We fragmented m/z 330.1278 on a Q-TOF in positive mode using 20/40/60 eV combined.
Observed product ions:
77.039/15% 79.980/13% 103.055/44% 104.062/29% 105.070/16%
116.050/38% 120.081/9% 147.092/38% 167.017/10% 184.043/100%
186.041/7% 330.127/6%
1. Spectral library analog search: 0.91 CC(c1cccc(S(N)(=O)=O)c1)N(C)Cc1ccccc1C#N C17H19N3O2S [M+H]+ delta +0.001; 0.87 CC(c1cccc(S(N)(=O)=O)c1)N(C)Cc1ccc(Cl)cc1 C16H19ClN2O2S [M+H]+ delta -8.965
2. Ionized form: [M+H]+
3. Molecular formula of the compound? C17H19N3O2S
4. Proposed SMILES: CC(c1cccc(S(N)(=O)=O)c1)N(C)Cc1ccc(C#N)cc1
